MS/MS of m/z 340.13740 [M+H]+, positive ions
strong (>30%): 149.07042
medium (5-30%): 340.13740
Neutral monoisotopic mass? 339.1307. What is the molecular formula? C15H16F3N5O. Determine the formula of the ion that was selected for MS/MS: C15H17F3N5O+. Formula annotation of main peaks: 149.07042 C8H9N2O+. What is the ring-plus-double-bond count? 9. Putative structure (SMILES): Cc1cc(NC(=O)N2CCn3nc(C(F)(F)F)cc3C2)cc(C)n1. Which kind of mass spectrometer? Orbitrap ID-X. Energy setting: stepped or merged NCE 20/30/60.
